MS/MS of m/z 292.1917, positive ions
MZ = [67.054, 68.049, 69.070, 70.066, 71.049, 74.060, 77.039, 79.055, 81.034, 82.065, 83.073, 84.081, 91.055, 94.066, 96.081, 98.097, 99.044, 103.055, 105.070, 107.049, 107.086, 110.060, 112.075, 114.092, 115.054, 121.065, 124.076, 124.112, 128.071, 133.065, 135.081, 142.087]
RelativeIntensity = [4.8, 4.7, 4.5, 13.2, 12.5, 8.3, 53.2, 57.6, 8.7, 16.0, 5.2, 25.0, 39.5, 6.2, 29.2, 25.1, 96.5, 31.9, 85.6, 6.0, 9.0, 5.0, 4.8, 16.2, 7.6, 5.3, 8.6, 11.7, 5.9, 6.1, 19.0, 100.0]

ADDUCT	[M+H]+
FORMULA	C17H25NO3
FRAGMENTS	142.087 C7H12NO2+; 105.070 C8H9+; 99.044 C5H7O2+; 79.055 C6H7+; 77.039 C6H5+
RDBE	6
SMILES	Cc1cc(C)cc(OCCCN2CCCC(C(=O)O)C2)c1
INSTRUMENT	Bruker timsTOF Pro 2
COLLISION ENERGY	60 eV
CCS	172.1
